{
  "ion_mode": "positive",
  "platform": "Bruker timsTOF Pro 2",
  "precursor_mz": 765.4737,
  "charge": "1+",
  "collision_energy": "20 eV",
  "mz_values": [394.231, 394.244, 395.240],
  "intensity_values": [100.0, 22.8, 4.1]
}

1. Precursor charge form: [2M+Na]+
2. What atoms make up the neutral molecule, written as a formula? C19H29N7O
